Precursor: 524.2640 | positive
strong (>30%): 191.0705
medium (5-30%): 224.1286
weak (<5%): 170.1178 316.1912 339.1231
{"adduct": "[M+H]+", "formula": "C30H37NO7", "smiles": "CCN(CC)C(=O)CC(C)(C(=O)C=Cc1ccc(OC)c(OC)c1)C(=O)C=Cc1ccc(OC)c(OC)c1", "name": "TML-6", "instrument": "Orbitrap ID-X", "collision_energy": "NCE 15"}
